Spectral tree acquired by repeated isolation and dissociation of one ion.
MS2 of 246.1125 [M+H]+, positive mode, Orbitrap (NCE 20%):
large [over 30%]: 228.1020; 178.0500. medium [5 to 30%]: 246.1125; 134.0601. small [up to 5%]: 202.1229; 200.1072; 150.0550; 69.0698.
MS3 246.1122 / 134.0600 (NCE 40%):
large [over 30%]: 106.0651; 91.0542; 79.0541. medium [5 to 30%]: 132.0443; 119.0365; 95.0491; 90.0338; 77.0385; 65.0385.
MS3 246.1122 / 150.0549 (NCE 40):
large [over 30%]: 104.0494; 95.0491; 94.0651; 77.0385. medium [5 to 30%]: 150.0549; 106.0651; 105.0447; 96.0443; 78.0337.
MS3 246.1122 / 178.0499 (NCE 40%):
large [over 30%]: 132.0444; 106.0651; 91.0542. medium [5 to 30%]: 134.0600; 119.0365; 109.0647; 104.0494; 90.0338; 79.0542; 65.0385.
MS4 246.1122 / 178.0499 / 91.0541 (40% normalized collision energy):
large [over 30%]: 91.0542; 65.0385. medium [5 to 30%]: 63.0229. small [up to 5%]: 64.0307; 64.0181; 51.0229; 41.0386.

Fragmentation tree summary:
C14H16NO3+, minus C6H8O2 gives C8H8NO+
C14H16NO3+, minus C6H8O gives C8H8NO2+
C14H16NO3+, minus C5H8 gives C9H8NO3+, minus C2HNO3 gives C7H7+
Formula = C14H15NO3
Smiles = Cc1ccc(NC(=O)C2CC=CC2)cc1C(=O)O
